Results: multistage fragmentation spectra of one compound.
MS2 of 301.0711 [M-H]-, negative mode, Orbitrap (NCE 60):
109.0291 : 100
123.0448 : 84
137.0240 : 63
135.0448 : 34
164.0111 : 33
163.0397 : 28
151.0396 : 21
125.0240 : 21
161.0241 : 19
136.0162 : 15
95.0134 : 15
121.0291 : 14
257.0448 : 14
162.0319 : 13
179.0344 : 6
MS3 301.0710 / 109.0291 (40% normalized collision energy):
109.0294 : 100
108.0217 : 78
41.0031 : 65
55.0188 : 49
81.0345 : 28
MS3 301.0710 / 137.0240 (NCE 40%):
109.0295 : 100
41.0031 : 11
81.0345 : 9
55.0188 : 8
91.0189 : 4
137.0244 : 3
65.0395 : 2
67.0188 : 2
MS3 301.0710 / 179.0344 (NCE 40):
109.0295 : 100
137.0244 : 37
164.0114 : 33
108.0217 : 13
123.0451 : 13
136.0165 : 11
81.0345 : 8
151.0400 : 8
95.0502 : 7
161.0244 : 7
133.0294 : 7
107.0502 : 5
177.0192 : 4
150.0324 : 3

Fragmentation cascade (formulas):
C16H13O6-, minus C10H8O4 gives C6H5O2-
C16H13O6-, minus C9H8O3 gives C7H5O3-
C16H13O6-, minus C7H6O2 gives C9H7O4-
{"formula": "C16H14O6", "class": "1-benzopyrans", "smiles": "Oc1cc2c(cc1O)C1c3ccc(O)c(O)c3OCC1(O)C2", "name": "Hematoxylin", "main_family": "Fabaceae"}
